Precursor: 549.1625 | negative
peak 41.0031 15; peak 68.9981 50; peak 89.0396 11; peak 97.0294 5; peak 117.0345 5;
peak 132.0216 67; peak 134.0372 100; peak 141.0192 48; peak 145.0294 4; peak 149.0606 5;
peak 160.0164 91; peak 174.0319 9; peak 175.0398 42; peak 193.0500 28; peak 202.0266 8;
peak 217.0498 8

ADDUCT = [M-H]-
CANDIDATE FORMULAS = C22H27ClN8O7 (+1.2 ppm), C26H30O13 (+2.1 ppm), C17H33ClFN6O9P (-3.9 ppm); 318 CHNOPSFCl formulas within 5 ppm
FORMULA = C26H30O13
FRAGMENTS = 160.0164 C9H4O3-; 134.0372 C8H6O2-; 132.0216 C8H4O2-
SMILES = C1(OC2OC=C3C(=O)OCCC3(O)C2C=C)OC(CO)C(O)C(OC(=O)C=Cc2ccc(O)c(OC)c2)C1O
INSTRUMENT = Orbitrap ID-X, MSn scans merged into one pseudo-MS2
COLLISION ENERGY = stepped or merged NCE 20/30/40/60
